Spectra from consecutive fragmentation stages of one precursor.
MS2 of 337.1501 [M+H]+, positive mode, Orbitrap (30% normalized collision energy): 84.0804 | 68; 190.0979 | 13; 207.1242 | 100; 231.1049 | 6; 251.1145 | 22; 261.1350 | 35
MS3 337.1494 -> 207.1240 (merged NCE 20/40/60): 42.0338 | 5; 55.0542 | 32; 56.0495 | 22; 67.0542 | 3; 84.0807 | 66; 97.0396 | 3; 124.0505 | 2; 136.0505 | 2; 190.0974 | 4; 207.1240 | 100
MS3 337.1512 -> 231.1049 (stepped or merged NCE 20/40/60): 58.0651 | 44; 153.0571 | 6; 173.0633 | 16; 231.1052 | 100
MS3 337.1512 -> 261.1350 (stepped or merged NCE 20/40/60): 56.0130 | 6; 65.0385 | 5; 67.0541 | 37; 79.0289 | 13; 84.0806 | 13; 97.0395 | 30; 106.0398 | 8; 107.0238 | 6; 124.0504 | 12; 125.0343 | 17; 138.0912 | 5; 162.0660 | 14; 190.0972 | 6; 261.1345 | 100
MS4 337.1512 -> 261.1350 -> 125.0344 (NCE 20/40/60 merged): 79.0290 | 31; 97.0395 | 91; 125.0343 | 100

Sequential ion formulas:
C15H21N4O5+ -(C5H6O4)-> C10H15N4O+
C15H21N4O5+ -(C2H4O3)-> C13H17N4O2+ -(C8H12N2)-> C5H5N2O2+
Formula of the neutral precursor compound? C15H20N4O5
Give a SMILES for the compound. COCCC(=O)N1CCC(NC(=O)c2cnc(C(=O)O)cn2)CC1
